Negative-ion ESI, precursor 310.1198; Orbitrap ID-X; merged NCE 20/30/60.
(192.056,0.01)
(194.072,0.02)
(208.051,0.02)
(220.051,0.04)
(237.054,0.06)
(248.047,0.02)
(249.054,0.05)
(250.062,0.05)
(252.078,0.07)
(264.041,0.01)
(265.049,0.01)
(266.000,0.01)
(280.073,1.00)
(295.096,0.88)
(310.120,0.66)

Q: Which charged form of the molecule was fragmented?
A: [M-H]-
Q: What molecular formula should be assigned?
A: C17H17N3O3
Q: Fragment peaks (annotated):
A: 295.096 C16H13N3O3-, 280.073 C15H10N3O3-, 252.078 C14H10N3O2-, 250.062 C14H8N3O2-
Q: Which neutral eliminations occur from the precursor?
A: CH3 (a methyl radical) to 295.096
Q: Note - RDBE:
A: 11
Q: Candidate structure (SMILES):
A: COc1cc(Nc2ncnc3ccccc23)cc(OC)c1OC
